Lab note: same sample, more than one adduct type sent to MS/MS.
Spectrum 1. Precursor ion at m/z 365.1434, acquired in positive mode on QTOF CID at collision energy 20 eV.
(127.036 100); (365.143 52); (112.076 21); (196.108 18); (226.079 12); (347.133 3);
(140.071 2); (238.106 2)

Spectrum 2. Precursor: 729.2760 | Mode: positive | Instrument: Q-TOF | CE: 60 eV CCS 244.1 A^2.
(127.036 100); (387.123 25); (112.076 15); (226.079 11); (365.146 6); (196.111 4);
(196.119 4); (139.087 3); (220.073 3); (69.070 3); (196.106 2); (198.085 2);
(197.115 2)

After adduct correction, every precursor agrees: 364.1361 from 365.1434 as [M+H]+, 364.1344 from 729.2760 as [2M+H]+.
Q: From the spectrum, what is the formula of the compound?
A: C17H18F2N4O3
Q: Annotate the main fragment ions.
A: from the [M+H]+ precursor, 347.133 C17H17F2N4O2+, 226.079 C10H10F2N3O+, 196.108 C9H14N3O2+, 127.036 C7H5F2+, 112.076 C6H10NO+
Q: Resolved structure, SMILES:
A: CCC1(c2nc(CC(=O)NCc3ccc(F)c(F)c3)no2)CCNC1=O
